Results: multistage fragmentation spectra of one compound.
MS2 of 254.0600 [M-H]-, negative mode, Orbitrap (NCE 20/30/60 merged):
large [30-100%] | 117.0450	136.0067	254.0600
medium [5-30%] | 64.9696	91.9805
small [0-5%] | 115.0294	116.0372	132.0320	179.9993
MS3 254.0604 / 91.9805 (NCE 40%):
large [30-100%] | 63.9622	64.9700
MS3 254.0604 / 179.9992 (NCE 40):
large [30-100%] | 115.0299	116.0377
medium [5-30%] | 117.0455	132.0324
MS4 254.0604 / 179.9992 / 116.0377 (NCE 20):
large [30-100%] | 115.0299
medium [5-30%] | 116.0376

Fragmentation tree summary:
C10H12N3O3S-, minus C9H10N2O gives CH2NO2S-
C10H12N3O3S-, minus C3H8NO gives C7H4N2O2S-, minus O2S gives C7H4N2-
{"formula": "C10H13N3O3S", "smiles": "CC(O)CNS(=O)(=O)c1c[nH]c2ncccc12"}
